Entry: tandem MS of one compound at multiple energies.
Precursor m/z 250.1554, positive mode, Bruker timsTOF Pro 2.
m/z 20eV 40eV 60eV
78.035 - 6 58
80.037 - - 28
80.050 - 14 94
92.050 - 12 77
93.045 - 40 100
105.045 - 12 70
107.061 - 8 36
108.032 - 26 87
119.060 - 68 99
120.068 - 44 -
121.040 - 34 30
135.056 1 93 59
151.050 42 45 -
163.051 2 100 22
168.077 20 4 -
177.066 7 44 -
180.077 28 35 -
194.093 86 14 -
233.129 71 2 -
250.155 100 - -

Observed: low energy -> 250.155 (C13H20N3O2+) base peak; high energy -> 93.045 (C5H5N2+) base peak.
Adduct: [M+H]+
Fragments: 233.129 C13H17N2O2+; 194.093 C9H12N3O2+; 180.077 C8H10N3O2+; 177.066 C9H9N2O2+; 168.077 C7H10N3O2+; 163.051 C8H7N2O2+; 151.050 C7H7N2O2+; 135.056 C7H7N2O+
Formula: C13H19N3O2
Smiles: COc1ncc(NC(C)CC2CC2)cc1C(N)=O
Name: 5-[(1-cyclopropylpropan-2-yl)amino]-2-methoxypyridine-3-carboxamide
